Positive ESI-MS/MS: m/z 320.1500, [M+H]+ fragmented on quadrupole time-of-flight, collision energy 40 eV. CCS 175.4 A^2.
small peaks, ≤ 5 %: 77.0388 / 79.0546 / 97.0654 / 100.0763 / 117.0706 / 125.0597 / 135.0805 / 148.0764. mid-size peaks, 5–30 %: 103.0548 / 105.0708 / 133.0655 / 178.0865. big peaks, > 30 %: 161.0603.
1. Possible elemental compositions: C10H21N7O3S (+0.2 ppm), C17H21NO5 (+2.4 ppm), C10H19ClFN9 (-2.7 ppm), C7H20ClF2N9O (-6.3 ppm); 32 CHNOPSFCl formulas within 10 ppm
2. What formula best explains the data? C17H21NO5
3. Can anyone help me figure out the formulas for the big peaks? 161.0603 C10H9O2+; 133.0655 C9H9O+; 105.0708 C8H9+
4. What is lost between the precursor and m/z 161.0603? C7H13NO3
5. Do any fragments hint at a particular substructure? 77.0388 = phenyl
6. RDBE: 8
7. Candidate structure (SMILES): O=C(O)CC1(NC(=O)c2ccc3c(c2)CCOC3)CCOCC1
8. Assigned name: 2-[4-(3,4-dihydro-1H-2-benzopyran-6-amido)oxan-4-yl]acetic acid
